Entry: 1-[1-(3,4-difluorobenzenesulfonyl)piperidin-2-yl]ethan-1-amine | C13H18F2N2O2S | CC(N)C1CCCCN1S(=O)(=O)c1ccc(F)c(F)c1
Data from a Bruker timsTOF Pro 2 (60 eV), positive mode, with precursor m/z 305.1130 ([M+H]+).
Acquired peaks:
mz,intensity
79.0546,3
82.0652,12
84.0812,10
94.0649,2
96.0809,12
110.0966,32
113.0203,100
141.0267,14
